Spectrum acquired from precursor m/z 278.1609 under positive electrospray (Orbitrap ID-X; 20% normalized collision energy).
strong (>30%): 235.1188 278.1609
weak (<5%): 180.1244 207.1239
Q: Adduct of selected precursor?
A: [M+H]+
Q: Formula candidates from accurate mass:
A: C13H27NOS2 (+0.8 ppm), C13H19N5O2 (-0.9 ppm), C8H20ClN9 (+2.2 ppm), C12H23NO6 (+3.9 ppm); 5 CHNOPSFCl formulas within 5 ppm
Q: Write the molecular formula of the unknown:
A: C13H19N5O2
Q: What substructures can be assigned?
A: amide, secondary amine, piperazine, pyrimidine
Q: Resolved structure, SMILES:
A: O=C(Nc1cnc(N2CCNCC2)nc1)C1CCCO1
